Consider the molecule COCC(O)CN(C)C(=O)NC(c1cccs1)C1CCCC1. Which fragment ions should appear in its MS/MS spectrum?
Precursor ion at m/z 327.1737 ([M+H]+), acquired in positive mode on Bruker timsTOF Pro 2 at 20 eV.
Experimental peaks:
88.0760 / 33 | 97.0114 / 247 | 98.0972 / 182 | 102.0922 / 46 | 120.1028 / 1000 | 131.0823 / 21 | 146.0820 / 49 | 163.1088 / 37 | 165.0741 / 435 | 167.0698 / 25 | 243.1712 / 84 | 327.1739 / 46
